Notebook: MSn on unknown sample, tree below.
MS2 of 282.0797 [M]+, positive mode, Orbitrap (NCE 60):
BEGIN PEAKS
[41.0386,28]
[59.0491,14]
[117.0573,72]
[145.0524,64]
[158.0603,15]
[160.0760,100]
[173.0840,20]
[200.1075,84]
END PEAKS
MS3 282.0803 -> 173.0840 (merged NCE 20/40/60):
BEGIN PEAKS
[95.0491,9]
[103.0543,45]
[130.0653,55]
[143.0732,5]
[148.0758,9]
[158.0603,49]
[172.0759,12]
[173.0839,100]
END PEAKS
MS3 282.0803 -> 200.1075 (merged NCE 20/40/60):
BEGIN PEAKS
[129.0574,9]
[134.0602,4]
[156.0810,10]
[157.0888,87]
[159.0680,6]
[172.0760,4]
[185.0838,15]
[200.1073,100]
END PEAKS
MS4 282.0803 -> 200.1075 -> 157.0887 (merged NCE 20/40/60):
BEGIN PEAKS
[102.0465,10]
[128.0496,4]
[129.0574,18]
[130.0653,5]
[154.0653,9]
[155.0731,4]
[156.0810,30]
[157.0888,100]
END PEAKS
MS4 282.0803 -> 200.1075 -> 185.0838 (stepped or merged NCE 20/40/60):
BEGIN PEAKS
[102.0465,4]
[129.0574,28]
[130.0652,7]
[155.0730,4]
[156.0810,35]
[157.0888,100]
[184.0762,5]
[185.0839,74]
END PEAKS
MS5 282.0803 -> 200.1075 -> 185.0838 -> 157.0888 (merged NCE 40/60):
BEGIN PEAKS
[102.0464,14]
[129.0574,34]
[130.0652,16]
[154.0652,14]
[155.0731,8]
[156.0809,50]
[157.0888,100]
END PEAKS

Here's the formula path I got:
C13H16NO4S+ -(C2H5O3S)-> C11H11NO+
C13H16NO4S+ -(H2O3S)-> C13H14NO+ -(C2H3O)-> C11H11N+
C13H16NO4S+ -(H2O3S)-> C13H14NO+ -(CH3)-> C12H11NO+ -(CO)-> C11H11N+
FORMULA: C13H16NO4S+
SMILES: COc1ccc2c(ccc[n+]2CCCS(=O)(=O)O)c1
NAME: 3-(6-methoxyquinolin-1-ium-1-yl)propane-1-sulfonic acid
